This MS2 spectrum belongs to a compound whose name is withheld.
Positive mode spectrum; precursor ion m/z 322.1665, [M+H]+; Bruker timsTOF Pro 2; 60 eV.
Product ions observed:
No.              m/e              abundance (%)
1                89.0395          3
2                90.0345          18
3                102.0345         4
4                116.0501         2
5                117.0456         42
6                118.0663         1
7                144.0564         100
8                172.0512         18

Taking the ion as [M+H]+, the neutral mass is 322.1665 - 1.0073 = 321.1592 Da.
Got 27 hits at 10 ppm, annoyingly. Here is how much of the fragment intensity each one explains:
C18H19N5O +0.8 ppm, 100%
C15H20FN5O2 -2.7 ppm, 100%
C16H24N3O2P -4.3 ppm, 100%
C17H24ClN3O -4.9 ppm, 90%
C15H23N5OS -9.7 ppm, 100%
Fragment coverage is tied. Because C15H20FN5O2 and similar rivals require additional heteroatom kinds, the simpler C18H19N5O is chosen (+0.8 ppm; RDBE 12).
Assign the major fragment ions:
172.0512 C9H6N3O+, loss of C9H14N2
144.0564 C8H6N3+, loss of C10H14N2O
102.0345 C7H4N+, loss of C11H16N4O
90.0345 C6H4N+, loss of C12H16N4O
Q: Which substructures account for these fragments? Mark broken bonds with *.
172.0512 *C(=O)c1cccc(-c2ncn[nH]2)c1
144.0564 *c1cccc(-c2ncn[nH]2)c1
102.0345 *C(*)Nc1ccccc1
90.0345 *Nc1ccccc1
Pretty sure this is N-[2-(phenylamino)propyl]-3-(1H-1,2,4-triazol-5-yl)benzamide, C18H19N5O, SMILES CC(CNC(=O)c1cccc(-c2ncn[nH]2)c1)Nc1ccccc1.
